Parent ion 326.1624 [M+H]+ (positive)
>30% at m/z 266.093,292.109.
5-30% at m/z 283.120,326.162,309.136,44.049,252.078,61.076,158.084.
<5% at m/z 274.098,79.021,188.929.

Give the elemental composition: C17H19N5O2. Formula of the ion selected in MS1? C17H20N5O2+. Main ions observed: 309.136 C17H17N4O2+, 292.109 C17H14N3O2+, 283.120 C15H15N4O2+, 266.093 C15H12N3O2+, 44.049 C2H6N+. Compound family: Isoquinolines and derivatives / Isoquinoline quinones. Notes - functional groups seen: ketone, primary amine, aniline nitrogen, benzene ring, pyridine. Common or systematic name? Pixantrone. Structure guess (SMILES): O=C1c2ccncc2C(=O)c2c(NCCN)ccc(NCCN)c21. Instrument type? Orbitrap ID-X. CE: NCE 20.
